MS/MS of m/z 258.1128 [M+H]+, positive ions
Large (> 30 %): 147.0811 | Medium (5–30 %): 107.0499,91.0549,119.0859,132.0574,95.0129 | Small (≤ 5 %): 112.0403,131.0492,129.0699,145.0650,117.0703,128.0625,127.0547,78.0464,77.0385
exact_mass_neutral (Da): 257.1052
Assigned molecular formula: C15H15NO3
Which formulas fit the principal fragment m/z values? 147.0811 C10H11O+; 107.0499 C7H7O+; 91.0549 C7H7+
What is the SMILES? O=C(NC1CCCc2c(O)cccc21)c1ccoc1
Instrument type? Bruker timsTOF Pro 2
CE: 40 eV
Collision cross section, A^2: 156.7
